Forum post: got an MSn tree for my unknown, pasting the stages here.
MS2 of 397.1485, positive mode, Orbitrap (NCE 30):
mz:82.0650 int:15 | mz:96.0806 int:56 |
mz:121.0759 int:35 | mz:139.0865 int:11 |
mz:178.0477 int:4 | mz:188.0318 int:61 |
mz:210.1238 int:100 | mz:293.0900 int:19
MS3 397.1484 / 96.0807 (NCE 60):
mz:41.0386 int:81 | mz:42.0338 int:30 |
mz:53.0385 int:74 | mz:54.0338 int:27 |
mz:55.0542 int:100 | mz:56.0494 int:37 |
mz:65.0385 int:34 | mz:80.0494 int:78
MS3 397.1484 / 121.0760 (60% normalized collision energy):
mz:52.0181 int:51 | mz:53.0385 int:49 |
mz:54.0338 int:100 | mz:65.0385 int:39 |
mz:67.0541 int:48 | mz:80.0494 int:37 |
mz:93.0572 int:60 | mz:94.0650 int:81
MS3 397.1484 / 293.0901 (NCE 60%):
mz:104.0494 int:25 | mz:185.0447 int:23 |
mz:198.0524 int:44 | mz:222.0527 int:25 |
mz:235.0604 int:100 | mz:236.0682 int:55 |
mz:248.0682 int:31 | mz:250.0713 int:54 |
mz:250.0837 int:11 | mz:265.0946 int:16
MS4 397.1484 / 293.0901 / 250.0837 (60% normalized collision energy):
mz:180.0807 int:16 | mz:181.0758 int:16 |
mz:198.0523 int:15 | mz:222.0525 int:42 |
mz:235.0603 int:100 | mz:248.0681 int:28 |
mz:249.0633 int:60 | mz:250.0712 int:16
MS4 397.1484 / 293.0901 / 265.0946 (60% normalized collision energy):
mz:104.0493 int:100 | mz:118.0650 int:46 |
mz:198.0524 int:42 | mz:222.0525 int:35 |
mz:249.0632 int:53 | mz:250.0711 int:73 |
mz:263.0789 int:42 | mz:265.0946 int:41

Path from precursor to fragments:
C18H20F3N4O3+, minus C12H10F3N3O3 gives C6H10N+
C18H20F3N4O3+, minus C11H11F3N2O3 gives C7H9N2+
adduct: [M+H]+
formula: C18H19F3N4O3
smiles: COCc1nnc(C23CCC2CCN3C(=O)Cc2cc(C(F)(F)F)ccn2)o1
